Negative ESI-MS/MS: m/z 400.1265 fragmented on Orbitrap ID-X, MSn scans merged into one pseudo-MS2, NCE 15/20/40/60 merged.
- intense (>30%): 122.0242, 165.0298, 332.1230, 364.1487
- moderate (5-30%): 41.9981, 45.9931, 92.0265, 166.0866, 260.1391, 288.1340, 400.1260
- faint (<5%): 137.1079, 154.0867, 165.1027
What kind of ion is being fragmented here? [M+Cl]-. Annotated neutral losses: ClH (hydrogen chloride) to 364.1487. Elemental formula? C17H23N3O6. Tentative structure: COC(=O)C(CC(C)C)NC(=O)CCNC(=O)c1ccc([N+](=O)[O-])cc1.
